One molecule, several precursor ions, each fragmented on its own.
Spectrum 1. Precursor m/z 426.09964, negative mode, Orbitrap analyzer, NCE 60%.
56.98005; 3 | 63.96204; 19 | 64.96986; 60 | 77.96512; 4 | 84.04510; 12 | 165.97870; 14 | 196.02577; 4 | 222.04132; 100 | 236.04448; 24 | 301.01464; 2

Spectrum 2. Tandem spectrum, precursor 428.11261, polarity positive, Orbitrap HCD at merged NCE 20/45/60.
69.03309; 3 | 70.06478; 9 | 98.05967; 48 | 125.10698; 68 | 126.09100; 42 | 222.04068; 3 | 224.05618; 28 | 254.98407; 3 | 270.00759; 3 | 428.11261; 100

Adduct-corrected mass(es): 427.1069 from 426.09964 as [M-H]-; 427.1053 from 428.11261 as [M+H]+.
Q: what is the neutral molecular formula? C18H25N3O3S3. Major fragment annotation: from the [M-H]- precursor, 222.04132 C11H12NS2-; 165.97870 C7H4NS2-; 84.04510 C4H6NO-; 64.96986 HO2S-; 63.96204 O2S-. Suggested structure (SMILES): CC(C)(C)c1csc(-c2csc(S(=O)(=O)NCCCN3CCCC3=O)c2)n1.
